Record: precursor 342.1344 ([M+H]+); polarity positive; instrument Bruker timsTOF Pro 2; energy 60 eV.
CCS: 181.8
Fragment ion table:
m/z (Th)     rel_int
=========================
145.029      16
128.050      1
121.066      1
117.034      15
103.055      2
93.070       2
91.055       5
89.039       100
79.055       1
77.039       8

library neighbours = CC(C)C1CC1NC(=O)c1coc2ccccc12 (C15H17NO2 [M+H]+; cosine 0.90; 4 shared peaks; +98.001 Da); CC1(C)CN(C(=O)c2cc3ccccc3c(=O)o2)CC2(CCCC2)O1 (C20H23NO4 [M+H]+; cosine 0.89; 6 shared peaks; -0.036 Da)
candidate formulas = C12H25ClN3O4P (0.0 ppm), C12H19N7O3S (+0.3 ppm), C19H19NO5 (+2.3 ppm), C17H16FN5O2 (-4.9 ppm), C12H24NO8P (+9.3 ppm); 57 CHNOPSFCl formulas within 10 ppm
formula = C19H19NO5
fragments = 145.029 C9H5O2+, 117.034 C8H5O+, 89.039 C7H5+
diagnostic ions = 77.039 = phenyl
smiles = COC(=O)C1CC12CCN(C(=O)c1cc3ccccc3c(=O)o1)CC2
